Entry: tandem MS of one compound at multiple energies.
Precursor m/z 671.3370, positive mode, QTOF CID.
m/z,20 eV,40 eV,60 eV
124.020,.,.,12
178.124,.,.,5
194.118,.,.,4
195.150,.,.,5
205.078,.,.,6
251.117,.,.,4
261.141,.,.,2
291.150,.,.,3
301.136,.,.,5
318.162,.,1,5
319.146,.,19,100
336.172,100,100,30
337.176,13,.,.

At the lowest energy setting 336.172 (C17H23FN3O3+) is the base peak; at the highest, 319.146 (C17H20FN2O3+) is.
1. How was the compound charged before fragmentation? [2M+H]+
2. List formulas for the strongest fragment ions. 336.172 C17H23FN3O3+; 319.146 C17H20FN2O3+
3. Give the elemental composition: C17H22FN3O3
4. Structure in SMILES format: O=C(N)C1CCOC1CC1CCN(C(=O)c2cncc(F)c2)CC1
5. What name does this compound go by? (2R,3R)-2-{[1-(5-fluoropyridine-3-carbonyl)piperidin-4-yl]methyl}oxolane-3-carboxamide
